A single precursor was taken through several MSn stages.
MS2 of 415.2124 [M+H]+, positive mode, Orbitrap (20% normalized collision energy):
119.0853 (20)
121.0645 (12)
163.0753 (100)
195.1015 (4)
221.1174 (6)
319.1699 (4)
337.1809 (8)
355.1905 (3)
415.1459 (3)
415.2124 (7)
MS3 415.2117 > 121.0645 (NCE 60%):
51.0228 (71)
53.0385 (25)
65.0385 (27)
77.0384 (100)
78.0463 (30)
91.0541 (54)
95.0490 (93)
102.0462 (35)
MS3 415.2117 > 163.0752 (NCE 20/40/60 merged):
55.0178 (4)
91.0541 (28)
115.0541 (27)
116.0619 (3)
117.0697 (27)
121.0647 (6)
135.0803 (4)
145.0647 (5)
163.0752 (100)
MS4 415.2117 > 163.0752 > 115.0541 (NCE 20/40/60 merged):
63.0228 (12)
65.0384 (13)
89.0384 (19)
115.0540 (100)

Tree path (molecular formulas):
C24H31O6+ -(C16H22O5)-> C8H9O+
C24H31O6+ -(C14H20O4)-> C10H11O2+ -(CH4O2)-> C9H7+
FORMULA: C24H30O6
CLASS: Lipids and lipid-like molecules > Steroids and steroid derivatives > Steroid lactones
SMILES: COC(=O)C1CC2=CC(=O)CCC2(C)C23OC2CC2(C)C(CCC24CCC(=O)O4)C13
NAME: Eplerenone
